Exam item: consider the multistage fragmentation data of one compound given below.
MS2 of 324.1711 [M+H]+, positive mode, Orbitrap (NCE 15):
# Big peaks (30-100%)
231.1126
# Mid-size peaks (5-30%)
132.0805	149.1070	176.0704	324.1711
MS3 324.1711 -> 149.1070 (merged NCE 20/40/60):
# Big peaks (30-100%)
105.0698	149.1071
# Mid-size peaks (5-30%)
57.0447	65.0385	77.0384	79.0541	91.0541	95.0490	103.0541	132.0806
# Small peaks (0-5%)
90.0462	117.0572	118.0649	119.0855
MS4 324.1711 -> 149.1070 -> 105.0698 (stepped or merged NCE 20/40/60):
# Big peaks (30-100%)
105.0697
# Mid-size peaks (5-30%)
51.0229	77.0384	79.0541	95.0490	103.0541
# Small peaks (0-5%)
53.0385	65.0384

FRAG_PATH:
C19H22N3O2+ -(C10H9NO2)-> C9H13N2+ -(CH4N2)-> C8H9+
Which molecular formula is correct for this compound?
C19H21N3O2
Deduced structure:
CC(=NNC(=O)CCC(=O)Nc1ccccc1)c1ccc(C)cc1
Q: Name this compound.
4-{2-[1-(4-methylphenyl)ethylidene]hydrazino}-4-oxo-N-phenylbutanamide
